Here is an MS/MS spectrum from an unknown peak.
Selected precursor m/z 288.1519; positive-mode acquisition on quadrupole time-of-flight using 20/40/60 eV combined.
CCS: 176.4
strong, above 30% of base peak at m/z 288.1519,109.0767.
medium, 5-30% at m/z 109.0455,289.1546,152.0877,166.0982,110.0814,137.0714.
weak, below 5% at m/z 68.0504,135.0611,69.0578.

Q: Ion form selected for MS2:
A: [M+H]+
Q: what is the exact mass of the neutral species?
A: 287.1434
Q: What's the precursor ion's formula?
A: C16H19FN3O+
Q: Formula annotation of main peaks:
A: 166.0982 C8H12N3O+, 152.0877 C9H11FN+, 137.0714 C7H9N2O+, 109.0455 C7H6F+, 68.0504 C4H6N+
Q: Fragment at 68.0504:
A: C4H6N+
Q: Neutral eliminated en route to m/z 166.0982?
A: C8H7F
Q: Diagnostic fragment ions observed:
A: 109.0455 = fluorobenzyl
Q: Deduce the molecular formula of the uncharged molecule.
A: C16H18FN3O
Q: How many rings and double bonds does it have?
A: 9
Q: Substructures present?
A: amide, benzene ring, pyrazole, aryl fluoride
Q: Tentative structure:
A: c1cccc(F)c1C1CN(C(=O)Cc2c(C)n[nH]c2C)C1
